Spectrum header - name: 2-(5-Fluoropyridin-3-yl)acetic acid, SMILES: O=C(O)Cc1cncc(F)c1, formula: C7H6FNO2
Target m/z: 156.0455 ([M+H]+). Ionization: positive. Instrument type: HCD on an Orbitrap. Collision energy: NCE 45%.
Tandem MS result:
#m/z (Th)|Relative|label
83.0289|0.03|
84.0368|0.03|
110.0399|0.09|C6H5FN+
111.0477|1.00|C6H6FN+
112.0555|0.04|C6H7FN+
128.0505|0.05|C6H7FNO+
138.0349|0.18|C7H5FNO+
156.0456|0.13|C7H7FNO2+
